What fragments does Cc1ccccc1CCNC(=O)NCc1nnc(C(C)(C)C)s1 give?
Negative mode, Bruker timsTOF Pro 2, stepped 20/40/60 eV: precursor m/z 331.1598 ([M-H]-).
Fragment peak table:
(87.002,8) C2H3N2S-
(98.037,2)
(116.053,28)
(143.064,9) C6H11N2S-
(189.104,4) C11H13N2O-
(213.082,90) C8H13N4OS-
(254.168,3)
(331.161,100) C17H23N4OS-
CCS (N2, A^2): 182.7
